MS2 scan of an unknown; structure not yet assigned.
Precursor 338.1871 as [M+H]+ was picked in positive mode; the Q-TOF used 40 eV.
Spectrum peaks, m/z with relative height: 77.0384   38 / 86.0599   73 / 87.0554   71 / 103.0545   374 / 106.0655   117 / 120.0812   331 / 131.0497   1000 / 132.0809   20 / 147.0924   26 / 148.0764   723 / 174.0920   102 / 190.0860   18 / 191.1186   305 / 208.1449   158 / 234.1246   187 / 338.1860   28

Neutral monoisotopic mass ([M+H]+): 338.1871 - 1.0073 = 337.1798 Da
Note: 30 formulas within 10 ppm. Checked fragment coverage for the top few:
C17H24FN3O3 -1.0 ppm, 99%
C20H23N3O2 +2.4 ppm, 99%
C15H24ClN7 +4.9 ppm, 96%
C13H20FN9O +6.9 ppm, 95%
C17H27N3O2S -7.6 ppm, 99%
Coverage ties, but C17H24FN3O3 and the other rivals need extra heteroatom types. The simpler C20H23N3O2 is right (+2.4 ppm; RDBE 11).
Fragment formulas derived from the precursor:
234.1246 C12H16N3O2+, loss of C8H8
208.1449 C11H18N3O+, loss of C9H6O
191.1186 C11H15N2O+, loss of C9H9NO
148.0764 C9H10NO+, loss of C11H14N2O
131.0497 C9H7O+, loss of C11H17N3O
120.0812 C8H10N+, loss of C12H14N2O2
103.0545 C8H7+, loss of C12H17N3O2
Answer: C20H23N3O2, Cc1cncc(CCC(=O)N2CCNC(=O)CC2c2ccccc2)c1
